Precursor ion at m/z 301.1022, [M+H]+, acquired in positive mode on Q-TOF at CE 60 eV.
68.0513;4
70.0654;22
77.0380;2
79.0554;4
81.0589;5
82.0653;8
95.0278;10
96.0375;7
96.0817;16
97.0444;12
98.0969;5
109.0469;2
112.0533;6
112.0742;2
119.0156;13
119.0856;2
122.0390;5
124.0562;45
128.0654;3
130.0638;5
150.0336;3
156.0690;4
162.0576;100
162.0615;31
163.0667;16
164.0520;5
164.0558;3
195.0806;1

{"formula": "C13H17FN2O3S", "fragments": "162.0576 C6H12NO2S+, 124.0562 C7H7FN+, 70.0654 C4H8N+", "smiles": "N(C)(CC(=O)Nc1cccc(F)c1)C1CCS(=O)(=O)C1"}
